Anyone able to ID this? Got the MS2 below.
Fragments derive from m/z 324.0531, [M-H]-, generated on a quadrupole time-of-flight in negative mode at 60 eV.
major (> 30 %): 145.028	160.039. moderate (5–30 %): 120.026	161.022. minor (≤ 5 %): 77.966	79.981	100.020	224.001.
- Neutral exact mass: 325.0596
- Assigned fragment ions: 224.001 C7H5F3NO2S-, 145.028 C7H4F3-, 79.981 H2NO2S-, 77.966 NO2S-
- What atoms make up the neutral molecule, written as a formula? C12H14F3NO4S
- Hydrogen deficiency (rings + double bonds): 5
- Give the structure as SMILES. S(=O)(=O)(NC(C(=O)O)C(C)C)c1cccc(C(F)(F)F)c1
